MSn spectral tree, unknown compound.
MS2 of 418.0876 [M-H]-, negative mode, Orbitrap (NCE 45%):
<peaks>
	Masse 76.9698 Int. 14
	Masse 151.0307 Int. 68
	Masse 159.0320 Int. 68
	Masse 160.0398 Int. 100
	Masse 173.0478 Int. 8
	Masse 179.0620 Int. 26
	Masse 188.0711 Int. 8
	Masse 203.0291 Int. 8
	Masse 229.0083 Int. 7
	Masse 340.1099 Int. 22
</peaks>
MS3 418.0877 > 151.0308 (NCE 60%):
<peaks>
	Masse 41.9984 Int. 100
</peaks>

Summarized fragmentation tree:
C19H17FN3O5S- -(C12H13NO4S)-> C7H4FN2O-
{"formula": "C19H18FN3O5S", "smiles": "Cc1ccc2c(c1)C(=O)N(C(C)C(=O)Nc1ccc(F)c(NS(C)(=O)=O)c1)C2=O"}
